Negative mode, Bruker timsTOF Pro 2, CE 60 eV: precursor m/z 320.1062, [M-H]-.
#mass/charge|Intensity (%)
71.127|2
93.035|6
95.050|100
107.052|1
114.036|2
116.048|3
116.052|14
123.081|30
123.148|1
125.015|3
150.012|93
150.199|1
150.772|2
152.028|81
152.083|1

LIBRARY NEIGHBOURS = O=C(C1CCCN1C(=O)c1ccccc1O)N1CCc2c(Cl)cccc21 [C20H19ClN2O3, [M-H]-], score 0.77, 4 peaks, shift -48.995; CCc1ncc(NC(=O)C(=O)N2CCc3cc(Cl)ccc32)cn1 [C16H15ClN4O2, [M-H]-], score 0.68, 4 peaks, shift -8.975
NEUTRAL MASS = 321.1132
CANDIDATE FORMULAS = C17H20ClNO3 (+1.0 ppm), C15H19N3O3S (-3.8 ppm), C11H21ClN5O2P (+4.2 ppm); 53 CHNOPSFCl formulas within 10 ppm
FORMULA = C17H20ClNO3
SMILES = O=C(O)C1CCC(CC(=O)N2CCc3cc(Cl)ccc32)CC1
